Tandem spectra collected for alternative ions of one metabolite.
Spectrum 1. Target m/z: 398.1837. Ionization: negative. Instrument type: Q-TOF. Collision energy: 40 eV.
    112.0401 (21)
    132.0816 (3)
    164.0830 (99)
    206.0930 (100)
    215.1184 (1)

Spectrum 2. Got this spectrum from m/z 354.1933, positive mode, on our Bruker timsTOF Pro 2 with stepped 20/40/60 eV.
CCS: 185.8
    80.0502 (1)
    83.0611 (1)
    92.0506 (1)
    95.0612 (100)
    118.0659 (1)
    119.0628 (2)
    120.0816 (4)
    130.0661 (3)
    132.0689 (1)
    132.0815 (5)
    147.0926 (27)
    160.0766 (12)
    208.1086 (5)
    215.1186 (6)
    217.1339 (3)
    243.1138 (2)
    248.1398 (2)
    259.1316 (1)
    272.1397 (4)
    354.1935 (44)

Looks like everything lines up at 353.1855 from 398.1837 as [M+HCOO]-, 353.1860 from 354.1933 as [M+H]+ neutral.
- What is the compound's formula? C19H23N5O2
- Major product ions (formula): from the [M+HCOO]- precursor, 206.0930 C10H12N3O2-, 164.0830 C8H10N3O-, 112.0401 C5H6NO2-
- Which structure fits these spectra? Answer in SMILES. N(Cc1cnn(C)c1)C(=O)C1CCC(=O)N(C2CC2)C1c1ccncc1
- Proper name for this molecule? (2S,3S)-1-cyclopropyl-N-[(1-methyl-1H-pyrazol-4-yl)methyl]-6-oxo-2-(pyridin-4-yl)piperidine-3-carboxamide
